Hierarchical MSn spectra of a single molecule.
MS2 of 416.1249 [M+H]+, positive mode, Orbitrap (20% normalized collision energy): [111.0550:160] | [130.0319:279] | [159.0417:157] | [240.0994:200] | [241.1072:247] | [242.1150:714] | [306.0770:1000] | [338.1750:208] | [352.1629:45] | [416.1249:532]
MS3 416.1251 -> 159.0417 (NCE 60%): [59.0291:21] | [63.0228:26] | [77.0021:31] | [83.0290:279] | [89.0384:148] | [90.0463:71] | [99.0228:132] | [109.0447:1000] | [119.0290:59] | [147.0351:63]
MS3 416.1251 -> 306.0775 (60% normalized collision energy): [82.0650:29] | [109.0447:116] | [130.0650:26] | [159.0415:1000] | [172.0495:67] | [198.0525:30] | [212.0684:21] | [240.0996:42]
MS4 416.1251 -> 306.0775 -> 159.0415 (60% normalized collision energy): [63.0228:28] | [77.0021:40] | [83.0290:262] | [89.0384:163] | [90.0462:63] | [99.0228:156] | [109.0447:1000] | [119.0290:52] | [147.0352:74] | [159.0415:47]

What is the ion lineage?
C18H21F3N3O3S+ -(C10H15N3O3S)-> C8H6F3+
C18H21F3N3O3S+ -(C5H6N2O)-> C13H15F3NO2S+ -(C5H9NO2S)-> C8H6F3+
Which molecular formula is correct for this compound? C18H20F3N3O3S. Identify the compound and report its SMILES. N1(S(=O)(=O)Cc2cccc(C(F)(F)F)c2)CCC(COc2ccc(C)nn2)C1.
